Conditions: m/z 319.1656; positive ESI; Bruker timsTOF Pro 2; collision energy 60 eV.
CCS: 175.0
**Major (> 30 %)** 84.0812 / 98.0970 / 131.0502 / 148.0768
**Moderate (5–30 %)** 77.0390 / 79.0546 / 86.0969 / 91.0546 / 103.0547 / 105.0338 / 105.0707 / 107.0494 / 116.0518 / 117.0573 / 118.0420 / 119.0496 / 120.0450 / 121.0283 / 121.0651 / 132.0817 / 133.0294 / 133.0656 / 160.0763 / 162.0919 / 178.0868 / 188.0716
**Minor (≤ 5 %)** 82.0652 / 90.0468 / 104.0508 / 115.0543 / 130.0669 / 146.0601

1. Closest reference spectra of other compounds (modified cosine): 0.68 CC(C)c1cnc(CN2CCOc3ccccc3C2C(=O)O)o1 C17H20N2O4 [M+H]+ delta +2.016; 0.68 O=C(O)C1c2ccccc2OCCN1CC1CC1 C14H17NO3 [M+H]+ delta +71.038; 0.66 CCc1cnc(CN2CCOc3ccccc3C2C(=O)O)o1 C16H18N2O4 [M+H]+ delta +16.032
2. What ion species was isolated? [M+H]+
3. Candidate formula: C17H22N2O4
4. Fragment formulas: 178.0868 C10H12NO2+, 160.0763 C10H10NO+, 148.0768 C9H10NO+, 133.0294 C8H5O2+, 131.0502 C9H7O+, 105.0707 C8H9+, 98.0970 C6H12N+, 84.0812 C5H10N+
5. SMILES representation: O=C(O)C1c2ccccc2OCCN1CC(=O)N1CCCCC1
